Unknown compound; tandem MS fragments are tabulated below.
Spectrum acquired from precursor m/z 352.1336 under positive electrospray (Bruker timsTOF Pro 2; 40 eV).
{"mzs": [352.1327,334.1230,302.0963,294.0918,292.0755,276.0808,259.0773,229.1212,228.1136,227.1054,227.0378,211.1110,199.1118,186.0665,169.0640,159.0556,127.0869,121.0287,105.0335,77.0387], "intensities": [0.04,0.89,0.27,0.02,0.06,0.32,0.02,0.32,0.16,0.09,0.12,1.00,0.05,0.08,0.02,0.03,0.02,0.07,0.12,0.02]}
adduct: [M+H]+
neutral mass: 351.1253
precursor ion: C16H22N3O4S+
fragments: 334.1230 C16H20N3O3S+; 302.0963 C15H16N3O2S+; 292.0755 C13H14N3O3S+; 276.0808 C13H14N3O2S+; 228.1136 C13H14N3O+; 227.0378 C10H11O4S+; 186.0665 C10H8N3O+; 105.0335 C7H5O+
diagnostic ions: 105.0335 = benzoyl; 77.0387 = phenyl
formula: C16H21N3O4S
groups: amide, methoxy, benzene ring, pyrazole
smiles: COCCS(=O)(=O)c1ccc(C(=O)Nc2cc(C(C)C)n[nH]2)cc1
name: 4-(2-methoxyethanesulfonyl)-N-[3-(propan-2-yl)-1H-pyrazol-5-yl]benzamide
